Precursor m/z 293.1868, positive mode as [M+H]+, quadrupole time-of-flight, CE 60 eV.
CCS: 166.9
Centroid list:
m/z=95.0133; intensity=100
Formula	C16H24N2O3
Name	1-(furan-2-carbonyl)-N-[1-(oxolan-2-yl)ethyl]piperidin-4-amine
Smiles	CC(NC1CCN(C(=O)c2ccco2)CC1)C1CCCO1
